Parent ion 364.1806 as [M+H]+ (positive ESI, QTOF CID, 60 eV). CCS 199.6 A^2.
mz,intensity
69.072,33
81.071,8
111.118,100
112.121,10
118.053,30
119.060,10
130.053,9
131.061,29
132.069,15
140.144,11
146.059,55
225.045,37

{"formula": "C17H25N5O2S", "groups": "secondary amine; benzene ring", "smiles": "CC1(C)CCCCC1NCc1nnnn1-c1ccc(S(C)(=O)=O)cc1", "name": "N-{[1-(4-methanesulfonylphenyl)-1H-1,2,3,4-tetrazol-5-yl]methyl}-2,2-dimethylcyclohexan-1-amine"}
